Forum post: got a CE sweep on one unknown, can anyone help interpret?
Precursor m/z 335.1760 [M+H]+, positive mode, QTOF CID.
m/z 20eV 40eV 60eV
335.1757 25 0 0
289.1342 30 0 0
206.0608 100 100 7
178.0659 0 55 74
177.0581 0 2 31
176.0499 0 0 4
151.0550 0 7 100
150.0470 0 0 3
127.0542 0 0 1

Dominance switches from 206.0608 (C14H8NO+) to 151.0550 (C12H7+) across the collision energy range.
Can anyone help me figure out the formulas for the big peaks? 289.1342 C19H17N2O+, 206.0608 C14H8NO+, 178.0659 C13H8N+, 177.0581 C13H7N+, 151.0550 C12H7+
Anyone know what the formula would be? C21H22N2O2
Annotated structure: c1cccc(C(=O)N2CCC(OCC)CC2)c1-c1ccccc1C#N
What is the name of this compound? 2'-(4-ethoxypiperidine-1-carbonyl)-[1,1'-biphenyl]-2-carbonitrile
